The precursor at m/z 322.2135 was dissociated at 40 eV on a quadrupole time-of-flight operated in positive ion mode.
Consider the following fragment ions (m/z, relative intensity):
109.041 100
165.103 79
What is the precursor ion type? [M+H]+. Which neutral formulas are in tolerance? C14H28FN3O4 (-0.5 ppm), C17H27N3O3 (+3.1 ppm), C14H31N3O3S (-7.4 ppm); 15 CHNOPSFCl formulas within 10 ppm. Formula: C17H27N3O3. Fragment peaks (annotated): 165.103 C9H13N2O+; 109.041 C5H5N2O+. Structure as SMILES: COC(=O)C1CCCCC1NC(=O)c1cnn(CC(C)C)c1C.
